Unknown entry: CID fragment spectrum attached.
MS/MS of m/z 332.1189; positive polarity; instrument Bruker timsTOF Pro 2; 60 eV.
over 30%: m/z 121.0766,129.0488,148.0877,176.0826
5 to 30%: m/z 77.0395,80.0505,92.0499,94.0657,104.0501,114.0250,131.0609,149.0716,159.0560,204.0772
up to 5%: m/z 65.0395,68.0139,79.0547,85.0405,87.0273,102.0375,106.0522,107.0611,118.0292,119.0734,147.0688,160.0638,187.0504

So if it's [M+H]+, the molecule itself is 332.1189 - 1.0073 = 331.1116 Da.
Accurate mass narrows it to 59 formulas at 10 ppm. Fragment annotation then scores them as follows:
C12H18FN5O3S +0.6 ppm, 99%
C13H22N3O3PS -1.0 ppm, 99%
C15H17N5O2S +4.0 ppm, 100%
C10H18ClN9S +6.6 ppm, 98%
Spectrum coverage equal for C15H17N5O2S and C12H18FN5O3S. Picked C15H17N5O2S, +4.0 ppm, RDBE 10.
The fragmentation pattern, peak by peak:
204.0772 C10H10N3O2+, loss of C5H8N2S
187.0504 C10H7N2O2+, loss of C5H11N3S
176.0826 C9H10N3O+, loss of C6H8N2OS
159.0560 C9H7N2O+, loss of C6H11N3OS
148.0877 C8H10N3+, loss of C7H8N2O2S
129.0488 C5H9N2S+, loss of C10H9N3O2
114.0250 C4H6N2S+, loss of C11H12N3O2
Give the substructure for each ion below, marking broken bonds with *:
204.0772 *C(=O)Cc1c(C)nc2cc(=O)[nH]n2c1C
176.0826 *Cc1c(C)nc2cc(=O)[nH]n2c1C
129.0488 *Nc1nc(CC)cs1
114.0250 *Cc1csc(N*)n1
Verdict: CCc1csc(NC(=O)Cc2c(C)nc3cc(=O)[nH]n3c2C)n1 (formula C15H17N5O2S).
